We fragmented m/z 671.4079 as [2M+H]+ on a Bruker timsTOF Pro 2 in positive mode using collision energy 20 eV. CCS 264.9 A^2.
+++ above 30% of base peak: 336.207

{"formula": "C21H25N3O", "fragments": "336.207 C21H26N3O+"}
